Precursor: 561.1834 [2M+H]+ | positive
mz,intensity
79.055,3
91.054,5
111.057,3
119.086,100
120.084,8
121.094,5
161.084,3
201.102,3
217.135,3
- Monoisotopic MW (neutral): 280.0882
- What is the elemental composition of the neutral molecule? C13H16N2O3S
- Elucidated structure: c1(CS(=O)(=O)Cc2cc(C)ccc2C)nnc(C)o1
- Which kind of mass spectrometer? Bruker timsTOF Pro 2
- Energy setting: 60 eV
